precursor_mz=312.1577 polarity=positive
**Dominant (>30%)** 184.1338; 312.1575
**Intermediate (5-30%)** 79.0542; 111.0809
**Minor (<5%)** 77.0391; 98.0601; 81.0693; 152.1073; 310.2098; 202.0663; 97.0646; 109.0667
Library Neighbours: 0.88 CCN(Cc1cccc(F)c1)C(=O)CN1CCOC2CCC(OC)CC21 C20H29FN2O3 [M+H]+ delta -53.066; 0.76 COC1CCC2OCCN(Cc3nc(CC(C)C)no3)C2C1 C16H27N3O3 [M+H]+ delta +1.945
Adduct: [M+Na]+
Neutral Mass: 289.1678
Candidate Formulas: C14H24FNO4 (-1.6 ppm), C17H23NO3 (+2.4 ppm), C15H25F2NS (+3.1 ppm), C7H21F2N7O3 (+3.8 ppm); 11 CHNOPSFCl formulas within 10 ppm
Formula: C17H23NO3
Rdbe: 7
Smiles: O=C(NCC(O)COCC1CC1)C1CC1c1ccccc1
Name: N-[3-(cyclopropylmethoxy)-2-hydroxypropyl]-2-phenylcyclopropane-1-carboxamide
Instrument: Bruker timsTOF Pro 2
Collision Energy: 20/40/60 eV combined
Ccs: 182.7
